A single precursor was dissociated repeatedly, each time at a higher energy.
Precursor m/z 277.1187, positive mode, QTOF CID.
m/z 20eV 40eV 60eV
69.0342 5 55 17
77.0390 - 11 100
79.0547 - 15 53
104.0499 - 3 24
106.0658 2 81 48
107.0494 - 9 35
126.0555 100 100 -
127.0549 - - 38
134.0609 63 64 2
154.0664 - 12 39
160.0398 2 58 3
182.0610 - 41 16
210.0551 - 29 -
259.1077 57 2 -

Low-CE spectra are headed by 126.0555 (C6H8NO2+); high-CE spectra are headed by 77.0390 (C6H5+).
Adduct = [M+H]+
Formula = C14H16N2O4
Smiles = CNC(=O)C1(C(=O)Nc2cc(C(=O)O)ccc2C)CC1
